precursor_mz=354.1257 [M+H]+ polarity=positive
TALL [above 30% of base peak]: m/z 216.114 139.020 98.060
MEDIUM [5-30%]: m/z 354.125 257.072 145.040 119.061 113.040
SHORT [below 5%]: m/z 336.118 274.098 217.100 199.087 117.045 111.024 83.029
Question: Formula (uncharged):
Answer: C19H16FN3O3
Question: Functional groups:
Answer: amide; phenol; benzene ring; pyrimidine; aryl fluoride
Question: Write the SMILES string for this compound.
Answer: CCc1cc(=O)[nH]c(-c2cccc(NC(=O)c3ccc(O)cc3F)c2)n1
Question: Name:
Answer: N-[3-(4-ethyl-6-oxo-1,6-dihydropyrimidin-2-yl)phenyl]-2-fluoro-4-hydroxybenzamide
Question: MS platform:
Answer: Bruker timsTOF Pro 2
Question: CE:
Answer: 40 eV
Question: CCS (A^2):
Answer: 187.4
